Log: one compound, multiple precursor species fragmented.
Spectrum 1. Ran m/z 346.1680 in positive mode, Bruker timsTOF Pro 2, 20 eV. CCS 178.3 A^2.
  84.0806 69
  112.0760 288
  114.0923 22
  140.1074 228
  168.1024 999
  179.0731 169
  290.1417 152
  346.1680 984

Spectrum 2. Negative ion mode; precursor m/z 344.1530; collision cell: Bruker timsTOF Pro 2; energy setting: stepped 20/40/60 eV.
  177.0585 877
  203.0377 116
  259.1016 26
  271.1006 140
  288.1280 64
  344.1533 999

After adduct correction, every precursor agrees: 345.1607 from 346.1680 as [M+H]+, 345.1603 from 344.1530 as [M-H]-.
Question: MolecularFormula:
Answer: C17H20FN5O2
Question: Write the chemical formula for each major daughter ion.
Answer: from the [M-H]- precursor, 288.1280 C14H15FN5O-, 271.1006 C14H12FN4O-, 203.0377 C9H4FN4O-, 177.0585 C8H6FN4-
Question: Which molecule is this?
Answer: N-[3-(2-fluorophenyl)-1H-1,2,4-triazol-5-yl]-1-propanoylpiperidine-3-carboxamide
Question: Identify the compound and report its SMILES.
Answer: CCC(=O)N1CCCC(C(=O)Nc2nc(-c3ccccc3F)n[nH]2)C1
